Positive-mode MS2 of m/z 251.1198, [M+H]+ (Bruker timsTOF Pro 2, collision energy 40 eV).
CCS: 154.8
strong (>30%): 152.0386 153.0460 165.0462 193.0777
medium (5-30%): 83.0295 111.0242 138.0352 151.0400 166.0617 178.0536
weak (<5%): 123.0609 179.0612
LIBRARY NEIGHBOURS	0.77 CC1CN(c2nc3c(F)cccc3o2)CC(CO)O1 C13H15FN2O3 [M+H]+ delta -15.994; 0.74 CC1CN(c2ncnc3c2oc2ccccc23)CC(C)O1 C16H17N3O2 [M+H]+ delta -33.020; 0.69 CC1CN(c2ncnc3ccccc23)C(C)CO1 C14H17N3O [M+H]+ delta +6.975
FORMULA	C13H15FN2O2
GROUPS	benzene ring, morpholine, aryl fluoride
SMILES	CC1CN(c2nc3cc(F)ccc3o2)C(C)CO1
NAME	2-(2,5-dimethylmorpholin-4-yl)-5-fluoro-1,3-benzoxazole
